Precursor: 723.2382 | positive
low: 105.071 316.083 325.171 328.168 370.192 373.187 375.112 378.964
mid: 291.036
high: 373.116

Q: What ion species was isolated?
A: [2M+Na]+
Q: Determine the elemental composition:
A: C15H19ClN6O2
Q: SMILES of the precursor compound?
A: Cn1nnnc1CNC(=O)c1cnc(OC2CCCCC2)c(Cl)c1
Q: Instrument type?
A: Bruker timsTOF Pro 2
Q: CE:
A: 20/40/60 eV combined
Q: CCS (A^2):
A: 265.5
